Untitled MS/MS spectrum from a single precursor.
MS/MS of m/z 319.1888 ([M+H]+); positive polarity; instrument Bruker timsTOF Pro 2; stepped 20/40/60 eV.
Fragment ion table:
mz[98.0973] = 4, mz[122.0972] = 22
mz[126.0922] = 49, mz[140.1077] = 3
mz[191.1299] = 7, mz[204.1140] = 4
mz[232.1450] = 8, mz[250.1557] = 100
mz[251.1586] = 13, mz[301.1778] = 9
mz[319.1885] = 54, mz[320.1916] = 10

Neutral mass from [M+H]+: 319.1888 - 1.0073 = 318.1815 Da.
For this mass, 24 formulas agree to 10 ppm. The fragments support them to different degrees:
C12H23FN6O3 -0.1 ppm, 85%
C17H25F3O2 +2.7 ppm, 51%
C15H22N6O2 +3.5 ppm, 90%
C10H23ClN10 +6.1 ppm, 60%
C15H22N6O2 (+3.5 ppm, RDBE 8) gives the best fit to the product ions.
The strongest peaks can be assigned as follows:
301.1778 C15H21N6O+, loss of water (H2O)
250.1557 C13H20N3O2+, loss of C2H3N3
232.1450 C13H18N3O+, loss of C2H5N3O
204.1140 C11H14N3O+, loss of C4H9N3O
191.1299 C10H15N4+, loss of C5H8N2O2
126.0922 C7H12NO+, loss of C8H11N5O
122.0972 C8H12N+, loss of C7H11N5O2
Which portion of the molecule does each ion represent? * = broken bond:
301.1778 *C1(Cc2nc(C3CC3)no2)CCCN(CCn2cncn2)C1
250.1557 *CCN1CCCC(O)(Cc2nc(C3CC3)no2)C1
232.1450 *CCN1CCCC(*)(Cc2nc(C3CC3)no2)C1
204.1140 *N1CCCC(*)(Cc2nc(C3CC3)no2)C1
The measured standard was 3-[(3-cyclopropyl-1,2,4-oxadiazol-5-yl)methyl]-1-[2-(1H-1,2,4-triazol-1-yl)ethyl]piperidin-3-ol (C15H22N6O2), SMILES OC1(Cc2nc(C3CC3)no2)CCCN(CCn2cncn2)C1.
